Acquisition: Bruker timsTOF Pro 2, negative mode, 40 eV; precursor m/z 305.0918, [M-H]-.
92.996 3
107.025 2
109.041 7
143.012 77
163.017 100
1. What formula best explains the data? C13H14F4N2O2
2. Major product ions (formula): 163.017 C7H3F4-, 143.012 C7H2F3-, 109.041 C5H5N2O-
3. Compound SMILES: COC1CNCC1NC(=O)c1cccc(C(F)(F)F)c1F
4. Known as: rac-2-fluoro-N-[(3R,4R)-4-methoxypyrrolidin-3-yl]-3-(trifluoromethyl)benzamide
